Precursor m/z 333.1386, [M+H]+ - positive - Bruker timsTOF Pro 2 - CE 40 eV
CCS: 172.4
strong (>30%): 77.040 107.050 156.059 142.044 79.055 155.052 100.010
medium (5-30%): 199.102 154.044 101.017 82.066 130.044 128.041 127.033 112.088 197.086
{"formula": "C16H20N4O2S", "groups": "amide; aniline nitrogen; benzene ring; piperazine", "smiles": "CCc1nsc(N2CCN(C(=O)COc3ccccc3)CC2)n1"}
